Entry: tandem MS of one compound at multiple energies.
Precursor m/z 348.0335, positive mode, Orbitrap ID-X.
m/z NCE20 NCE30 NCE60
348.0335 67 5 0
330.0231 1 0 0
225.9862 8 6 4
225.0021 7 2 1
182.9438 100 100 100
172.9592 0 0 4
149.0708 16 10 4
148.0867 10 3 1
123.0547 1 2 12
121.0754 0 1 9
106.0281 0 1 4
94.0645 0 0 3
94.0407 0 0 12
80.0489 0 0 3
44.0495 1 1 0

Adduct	[M+H]+
Fragments	182.9438 C7H4BrO+, 149.0708 C8H9N2O+, 148.0867 C8H10N3+, 123.0547 C6H7N2O+
Formula	C15H14BrN3O2
Name	N-{2-[(2-bromobenzoyl)amino]ethyl}isonicotinamide
Smiles	O=C(NCCNC(=O)c1ccccc1Br)c1ccncc1
